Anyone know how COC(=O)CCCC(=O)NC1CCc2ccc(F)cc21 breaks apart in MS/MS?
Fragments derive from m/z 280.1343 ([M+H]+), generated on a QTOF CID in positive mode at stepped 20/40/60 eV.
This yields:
86.0602 = 14%
101.0598 = 17%
109.0453 = 17%
114.0554 = 19%
115.0548 = 35%
129.0552 = 30%
133.0452 = 17%
135.0610 = 100%
CCS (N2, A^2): 165.7
